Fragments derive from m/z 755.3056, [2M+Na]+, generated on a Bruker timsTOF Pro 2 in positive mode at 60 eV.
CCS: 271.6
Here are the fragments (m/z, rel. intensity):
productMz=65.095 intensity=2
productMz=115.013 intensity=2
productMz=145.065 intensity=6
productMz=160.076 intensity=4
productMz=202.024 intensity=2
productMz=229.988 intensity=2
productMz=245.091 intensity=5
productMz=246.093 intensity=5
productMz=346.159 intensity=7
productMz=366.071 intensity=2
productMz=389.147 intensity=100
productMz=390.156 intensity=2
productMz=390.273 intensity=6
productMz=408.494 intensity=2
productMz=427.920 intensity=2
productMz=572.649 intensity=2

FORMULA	C21H22N2O4
FRAGMENTS	389.147 C21H22N2NaO4+; 245.091 C11H14N2NaO3+; 145.065 C10H9O+
GROUPS	carboxylic acid, amide, benzene ring, pyridine, furan
SMILES	CCCN(C(=O)c1ccc(C(=O)O)c(C)n1)C(C)c1cc2ccccc2o1
